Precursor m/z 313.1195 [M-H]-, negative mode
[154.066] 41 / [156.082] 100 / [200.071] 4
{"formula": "C17H18N2O4", "fragments": "156.082 C11H10N-; 154.066 C11H8N-", "smiles": "Cn1c(C(=O)N2CCOCC2C(=O)O)ccc1-c1ccccc1", "name": "4-(1-methyl-5-phenyl-1H-pyrrole-2-carbonyl)morpholine-3-carboxylic acid", "instrument": "Bruker timsTOF Pro 2", "collision_energy": "40 eV", "ccs": "178.2"}
